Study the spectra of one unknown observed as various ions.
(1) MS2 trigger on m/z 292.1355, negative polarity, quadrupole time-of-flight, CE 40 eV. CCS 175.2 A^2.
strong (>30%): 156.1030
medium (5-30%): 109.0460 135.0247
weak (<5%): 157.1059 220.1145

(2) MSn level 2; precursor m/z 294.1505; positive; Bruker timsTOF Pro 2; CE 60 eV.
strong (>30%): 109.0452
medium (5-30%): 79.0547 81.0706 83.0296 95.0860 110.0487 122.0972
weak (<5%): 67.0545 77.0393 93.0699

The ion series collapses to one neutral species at 293.1428 from 292.1355 as [M-H]-; 293.1432 from 294.1505 as [M+H]+.
1. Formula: C16H20FNO3
2. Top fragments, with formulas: from the [M+H]+ precursor, 109.0452 C7H6F+, 95.0860 C7H11+, 93.0699 C7H9+, 81.0706 C6H9+, 79.0547 C6H7+
3. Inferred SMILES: O=C(O)CCC1CCN(C(=O)Cc2cccc(F)c2)CC1
